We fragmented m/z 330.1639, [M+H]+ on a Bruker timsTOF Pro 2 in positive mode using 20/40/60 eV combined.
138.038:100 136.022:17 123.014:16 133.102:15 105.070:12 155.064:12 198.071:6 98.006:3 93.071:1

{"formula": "C18H23N3OS", "fragments": "155.064 C7H11N2S+; 138.038 C7H8NS+; 136.022 C7H6NS+; 133.102 C10H13+; 123.014 C6H5NS+", "smiles": "Cc1cccc(C(C)(C)NC(=O)NC(c2nccs2)C2CC2)c1"}
